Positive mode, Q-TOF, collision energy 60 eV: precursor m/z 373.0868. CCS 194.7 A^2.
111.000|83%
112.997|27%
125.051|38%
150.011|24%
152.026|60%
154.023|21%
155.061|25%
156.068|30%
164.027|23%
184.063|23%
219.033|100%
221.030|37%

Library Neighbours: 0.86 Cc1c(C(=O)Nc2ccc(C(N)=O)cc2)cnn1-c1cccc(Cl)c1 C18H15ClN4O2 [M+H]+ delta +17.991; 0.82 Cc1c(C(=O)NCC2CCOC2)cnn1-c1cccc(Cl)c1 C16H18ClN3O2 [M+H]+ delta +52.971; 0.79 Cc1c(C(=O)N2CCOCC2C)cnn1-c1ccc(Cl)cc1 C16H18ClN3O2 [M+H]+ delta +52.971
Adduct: [M+H]+
Formula: C18H14ClFN4O2
Fragments: 155.061 C10H7N2+, 125.051 C6H6FN2+, 111.000 C6H4Cl+
Smiles: Cc1c(C(=O)Nc2ccc(C(N)=O)cc2F)cnn1-c1cccc(Cl)c1
